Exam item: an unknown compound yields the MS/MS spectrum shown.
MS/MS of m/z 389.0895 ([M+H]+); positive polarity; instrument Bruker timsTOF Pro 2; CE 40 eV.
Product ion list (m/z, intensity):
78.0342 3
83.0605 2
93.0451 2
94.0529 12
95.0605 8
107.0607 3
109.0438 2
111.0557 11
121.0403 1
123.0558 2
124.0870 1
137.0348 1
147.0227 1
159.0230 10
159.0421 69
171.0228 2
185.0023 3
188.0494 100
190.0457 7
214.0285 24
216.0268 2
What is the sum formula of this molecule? C15H15F3N4O3S
SMILES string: FC(F)(F)c1cccc(CNC(=O)Nc2ccc(S(=O)(=O)NC)cn2)c1
